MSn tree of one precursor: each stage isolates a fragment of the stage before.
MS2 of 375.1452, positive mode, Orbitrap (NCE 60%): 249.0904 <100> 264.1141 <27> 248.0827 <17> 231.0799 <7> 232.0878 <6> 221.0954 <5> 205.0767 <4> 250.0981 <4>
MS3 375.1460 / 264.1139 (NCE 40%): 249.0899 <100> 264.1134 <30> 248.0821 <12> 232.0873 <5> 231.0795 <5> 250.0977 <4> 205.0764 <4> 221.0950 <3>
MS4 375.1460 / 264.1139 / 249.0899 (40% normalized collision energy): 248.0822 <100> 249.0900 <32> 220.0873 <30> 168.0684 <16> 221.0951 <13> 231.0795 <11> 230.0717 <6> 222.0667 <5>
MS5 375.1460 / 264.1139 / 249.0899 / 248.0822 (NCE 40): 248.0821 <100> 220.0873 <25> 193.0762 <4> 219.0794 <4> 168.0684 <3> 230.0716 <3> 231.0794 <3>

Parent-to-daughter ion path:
C21H19N4O3+, minus C5H5NO2 gives C16H14N3O+, minus CH3 gives C15H11N3O+, minus H gives C15H10N3O+
Q: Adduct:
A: [M+H]+
Q: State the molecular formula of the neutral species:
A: C21H18N4O3
Q: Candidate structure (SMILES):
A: COc1ccc2c(n1)c(CCNC(=O)c1ccco1)c1n2Cc2cccnc2-1
Q: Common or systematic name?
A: nmdpef
